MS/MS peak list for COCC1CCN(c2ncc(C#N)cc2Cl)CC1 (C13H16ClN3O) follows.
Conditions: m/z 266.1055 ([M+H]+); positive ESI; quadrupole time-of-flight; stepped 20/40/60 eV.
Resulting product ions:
minor | 154.018, 153.022, 130.041, 101.014, 164.002, 178.017
intermediate | 266.106, 136.991, 103.030, 139.006, 192.033, 109.980, 206.049
dominant | 234.080, 166.017, 180.033
Collision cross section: 156.0
